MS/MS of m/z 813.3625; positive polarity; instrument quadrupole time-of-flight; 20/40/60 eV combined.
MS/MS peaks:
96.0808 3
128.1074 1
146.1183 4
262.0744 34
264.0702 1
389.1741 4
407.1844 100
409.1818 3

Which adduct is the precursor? [2M+H]+
Determine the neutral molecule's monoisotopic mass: 406.1772
Which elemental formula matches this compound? C20H27ClN4O3
Determine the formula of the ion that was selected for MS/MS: C40H55Cl2N8O6+
Fragmentation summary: 407.1844 C20H28ClN4O3+; 262.0744 C13H13ClN3O+; 146.1183 C7H16NO2+
Structure, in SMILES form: COCC1(O)CCN(C(=O)Nc2cnn(-c3ccccc3Cl)c2C(C)C)CC1
